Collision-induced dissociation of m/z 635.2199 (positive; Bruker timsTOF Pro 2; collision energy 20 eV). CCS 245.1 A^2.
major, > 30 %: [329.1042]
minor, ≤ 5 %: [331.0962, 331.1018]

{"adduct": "[2M+Na]+", "formula": "C14H18N4O2S"}
